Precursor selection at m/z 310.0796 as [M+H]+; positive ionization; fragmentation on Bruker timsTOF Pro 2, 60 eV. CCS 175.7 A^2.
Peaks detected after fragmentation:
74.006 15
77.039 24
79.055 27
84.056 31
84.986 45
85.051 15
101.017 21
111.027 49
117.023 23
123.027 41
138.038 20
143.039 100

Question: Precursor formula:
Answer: C12H16N5OS2+
Question: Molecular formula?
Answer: C12H15N5OS2
Question: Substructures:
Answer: amide, aniline nitrogen, thioether, thiophene
Question: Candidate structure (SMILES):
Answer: CC(Sc1nnc(N)[nH]1)C(=O)N1CCc2sccc2C1
